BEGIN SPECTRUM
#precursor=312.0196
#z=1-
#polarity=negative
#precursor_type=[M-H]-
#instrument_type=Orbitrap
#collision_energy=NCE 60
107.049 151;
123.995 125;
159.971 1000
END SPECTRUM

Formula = C14H13Cl2NO3
Precursor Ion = C14H12Cl2NO3-
Smiles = O=C(O)C1CC=CCC1C(=O)Nc1cc(Cl)ccc1Cl
